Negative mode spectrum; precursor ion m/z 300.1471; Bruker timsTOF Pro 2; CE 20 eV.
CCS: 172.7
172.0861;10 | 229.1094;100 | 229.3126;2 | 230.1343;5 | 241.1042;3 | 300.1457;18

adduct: [M-H]-
formula: C15H19N5O2
smiles: CN(CCC(N)=O)C(=O)c1cccc(Nc2cnn(C)c2)c1
